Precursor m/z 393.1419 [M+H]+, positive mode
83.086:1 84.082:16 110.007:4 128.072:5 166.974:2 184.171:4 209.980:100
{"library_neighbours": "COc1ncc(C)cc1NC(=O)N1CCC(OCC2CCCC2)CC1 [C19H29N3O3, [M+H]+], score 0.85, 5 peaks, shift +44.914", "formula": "C18H24N4O2S2", "fragments": "209.980 C7H4N3OS2+, 184.171 C11H22NO+, 128.072 C6H10NO2+, 84.082 C5H10N+", "rdbe": "9", "smiles": "O=C(Nc1nnc(-c2ccsc2)s1)N1CCC(OCC2CCCC2)CC1", "instrument": "Bruker timsTOF Pro 2", "collision_energy": "40 eV", "ccs": "204.6"}
